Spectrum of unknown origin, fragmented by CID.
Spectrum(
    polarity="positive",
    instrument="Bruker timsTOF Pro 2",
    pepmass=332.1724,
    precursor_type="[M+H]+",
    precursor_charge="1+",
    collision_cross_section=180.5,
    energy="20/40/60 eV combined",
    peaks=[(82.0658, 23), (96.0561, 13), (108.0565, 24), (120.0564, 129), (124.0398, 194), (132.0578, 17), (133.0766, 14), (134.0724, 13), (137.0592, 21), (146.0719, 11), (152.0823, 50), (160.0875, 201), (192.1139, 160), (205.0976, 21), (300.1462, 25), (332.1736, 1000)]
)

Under [M+H]+, neutral M equals 332.1724 - 1.0073 = 331.1651 Da.
With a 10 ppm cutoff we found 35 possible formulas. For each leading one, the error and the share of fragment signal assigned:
C16H21N5O3 +2.1 ppm, 100%
C11H22ClN9O +4.6 ppm, 77%
C10H22N9O2P +5.2 ppm, 100%
C11H19F2N9O -8.9 ppm, 100%
C14H20F3N5O +9.4 ppm, 100%
Tie-break: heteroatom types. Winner C16H21N5O3 (+2.1 ppm, RDBE 9); runner-up C10H22N9O2P needs more element kinds.
Explaining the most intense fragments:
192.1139 C10H14N3O+, loss of C6H8N2O2
160.0875 C9H10N3+, loss of C7H12N2O3
152.0823 C7H10N3O+, loss of C9H12N2O2
124.0398 C6H6NO2+, loss of C10H16N4O
120.0564 C6H6N3+, loss of C10H16N2O3
Candidate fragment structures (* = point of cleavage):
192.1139 *CC1CC(OC)CN1c1ccncn1
160.0875 *CC1CC(*)CN1c1ccncn1
152.0823 *C(CN(*)c1ccncn1)OC
124.0398 *C(=O)c1ncoc1CC
Identified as 5-ethyl-N-{[(2R,4R)-4-methoxy-1-(pyrimidin-4-yl)pyrrolidin-2-yl]methyl}-1,3-oxazole-4-carboxamide (C16H21N5O3); SMILES: CCc1ocnc1C(=O)NCC1CC(OC)CN1c1ccncn1
